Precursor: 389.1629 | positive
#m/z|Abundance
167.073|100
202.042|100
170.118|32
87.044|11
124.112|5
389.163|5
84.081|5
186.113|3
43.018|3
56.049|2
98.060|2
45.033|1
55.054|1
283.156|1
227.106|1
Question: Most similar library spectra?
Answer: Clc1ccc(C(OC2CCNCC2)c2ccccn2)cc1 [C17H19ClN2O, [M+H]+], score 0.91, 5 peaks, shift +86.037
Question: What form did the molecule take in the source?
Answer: [M+H]+
Question: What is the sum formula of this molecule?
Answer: C21H25ClN2O3
Question: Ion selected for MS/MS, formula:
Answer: C21H26ClN2O3+
Question: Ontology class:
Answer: Benzene and substituted derivatives / Benzylethers
Question: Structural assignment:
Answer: O=C(O)CCCN1CCC(OC(c2ccc(Cl)cc2)c2ccccn2)CC1
Question: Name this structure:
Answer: Bepotastine
Question: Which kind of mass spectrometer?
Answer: Orbitrap ID-X
Question: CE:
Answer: stepped or merged NCE 20/30/60
